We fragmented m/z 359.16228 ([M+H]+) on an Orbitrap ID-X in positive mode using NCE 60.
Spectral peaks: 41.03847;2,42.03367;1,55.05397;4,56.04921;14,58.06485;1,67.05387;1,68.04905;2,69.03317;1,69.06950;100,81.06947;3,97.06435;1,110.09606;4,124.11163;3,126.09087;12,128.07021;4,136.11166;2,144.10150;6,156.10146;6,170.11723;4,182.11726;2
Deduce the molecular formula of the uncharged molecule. C16H26N2O5S. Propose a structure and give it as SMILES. CCC1C(C(=O)O)CCN1S(=O)(=O)C1CN(C(=O)C2CCCC2)C1.
